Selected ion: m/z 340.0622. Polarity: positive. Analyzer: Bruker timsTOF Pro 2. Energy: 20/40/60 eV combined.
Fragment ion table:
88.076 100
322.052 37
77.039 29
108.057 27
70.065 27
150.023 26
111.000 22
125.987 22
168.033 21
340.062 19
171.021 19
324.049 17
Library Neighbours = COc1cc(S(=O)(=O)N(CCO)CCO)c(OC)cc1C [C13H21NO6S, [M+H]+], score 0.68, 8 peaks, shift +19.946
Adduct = [M+H]+
Formula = C12H18ClNO6S
Precursor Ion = C12H19ClNO6S+
Fragments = 322.052 C12H17ClNO5S+, 171.021 C8H8ClO2+, 168.033 C4H10NO4S+, 150.023 C4H8NO3S+, 111.000 C6H4Cl+, 88.076 C4H10NO+, 77.039 C6H5+, 70.065 C4H8N+
Smiles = c1c(Cl)c(OC)cc(S(=O)(=O)N(CCO)CCO)c1OC
Name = 4-chloro-N,N-bis(2-hydroxyethyl)-2,5-dimethoxybenzene-1-sulfonamide
